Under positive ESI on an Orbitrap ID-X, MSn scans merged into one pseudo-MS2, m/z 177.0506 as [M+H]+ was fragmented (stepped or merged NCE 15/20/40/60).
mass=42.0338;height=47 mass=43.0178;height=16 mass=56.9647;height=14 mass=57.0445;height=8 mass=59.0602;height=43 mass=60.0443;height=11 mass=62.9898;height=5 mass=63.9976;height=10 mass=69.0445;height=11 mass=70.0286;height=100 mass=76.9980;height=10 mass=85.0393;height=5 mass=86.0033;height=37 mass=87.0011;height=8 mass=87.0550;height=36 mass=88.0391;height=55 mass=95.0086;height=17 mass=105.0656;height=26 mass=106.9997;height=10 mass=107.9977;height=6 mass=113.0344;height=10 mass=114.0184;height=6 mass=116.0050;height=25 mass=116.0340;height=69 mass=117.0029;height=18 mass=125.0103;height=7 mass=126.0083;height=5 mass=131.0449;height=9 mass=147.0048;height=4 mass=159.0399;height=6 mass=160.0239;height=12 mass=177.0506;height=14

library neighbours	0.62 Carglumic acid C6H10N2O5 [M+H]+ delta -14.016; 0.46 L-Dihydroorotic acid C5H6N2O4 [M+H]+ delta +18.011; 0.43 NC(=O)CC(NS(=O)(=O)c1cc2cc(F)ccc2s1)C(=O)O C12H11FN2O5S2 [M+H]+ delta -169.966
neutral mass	176.0433
candidate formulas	C5H8N2O5 (0.0 ppm), C11H6F2 (-2.5 ppm), C6H12N2S2 (-4.9 ppm); 4 CHNOPSFCl formulas within 5 ppm
formula	C5H8N2O5
fragments	116.0340 C4H6NO3+; 88.0391 C3H6NO2+; 70.0286 C3H4NO+; 59.0602 C2H7N2+; 42.0338 C2H4N+
smiles	NC(CNC(=O)C(=O)O)C(=O)O
name	Dencichin
main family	Fabaceae
